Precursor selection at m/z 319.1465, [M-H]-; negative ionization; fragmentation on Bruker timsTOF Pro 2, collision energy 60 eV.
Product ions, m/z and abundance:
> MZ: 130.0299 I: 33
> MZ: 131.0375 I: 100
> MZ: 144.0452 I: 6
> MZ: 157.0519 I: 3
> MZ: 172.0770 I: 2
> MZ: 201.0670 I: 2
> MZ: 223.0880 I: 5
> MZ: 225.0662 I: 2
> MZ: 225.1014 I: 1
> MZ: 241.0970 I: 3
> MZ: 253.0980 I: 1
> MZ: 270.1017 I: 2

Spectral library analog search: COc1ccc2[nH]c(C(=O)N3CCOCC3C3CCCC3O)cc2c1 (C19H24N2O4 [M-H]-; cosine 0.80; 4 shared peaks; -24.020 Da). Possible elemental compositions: C17H21FN2O3 (+0.5 ppm), C10H21FN8OS (-1.7 ppm), C17H24N2O2S (-6.5 ppm); 33 CHNOPSFCl formulas within 10 ppm. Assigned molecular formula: C17H21FN2O3. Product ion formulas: 144.0452 C9H6NO-, 131.0375 C8H5NO-, 130.0299 C8H4NO-. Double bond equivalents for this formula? 8. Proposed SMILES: CCOc1ccc2cc(C(=O)N3CCCC(F)(CO)C3)[nH]c2c1.
